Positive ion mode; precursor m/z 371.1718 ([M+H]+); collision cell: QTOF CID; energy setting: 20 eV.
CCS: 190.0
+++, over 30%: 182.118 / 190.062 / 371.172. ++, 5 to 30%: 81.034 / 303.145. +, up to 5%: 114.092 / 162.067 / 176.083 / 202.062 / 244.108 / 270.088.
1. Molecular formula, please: C19H22N4O4
2. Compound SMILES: Cn1nc(-c2ccco2)cc1NC(=O)N(Cc1ccco1)CC1CCCO1
